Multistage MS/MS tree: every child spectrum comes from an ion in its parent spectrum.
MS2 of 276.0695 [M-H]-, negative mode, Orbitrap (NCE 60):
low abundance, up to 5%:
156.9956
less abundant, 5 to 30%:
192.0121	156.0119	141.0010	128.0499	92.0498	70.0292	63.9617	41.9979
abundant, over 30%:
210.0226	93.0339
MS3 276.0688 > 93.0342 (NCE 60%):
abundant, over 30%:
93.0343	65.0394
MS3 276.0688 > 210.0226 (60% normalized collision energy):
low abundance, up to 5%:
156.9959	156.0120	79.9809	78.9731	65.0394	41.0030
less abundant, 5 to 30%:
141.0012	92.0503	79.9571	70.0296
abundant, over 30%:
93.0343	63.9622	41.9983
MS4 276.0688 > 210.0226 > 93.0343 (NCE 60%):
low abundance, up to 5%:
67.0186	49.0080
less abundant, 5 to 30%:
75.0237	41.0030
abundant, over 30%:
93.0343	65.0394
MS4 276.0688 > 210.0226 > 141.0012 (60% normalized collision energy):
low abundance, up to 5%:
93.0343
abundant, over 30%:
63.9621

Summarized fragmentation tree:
C14H14NO3S- -(C8H9NO2S)-> C6H5O-
C14H14NO3S- -(C5H6)-> C9H8NO3S- -(C3H3NO2S)-> C6H5O-
C14H14NO3S- -(C5H6)-> C9H8NO3S- -(C3H3NO)-> C6H5O2S-
1. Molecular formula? C14H15NO3S
2. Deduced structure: C1C2C=CC(C2)C1C(=O)NS(=O)(=O)c1ccccc1
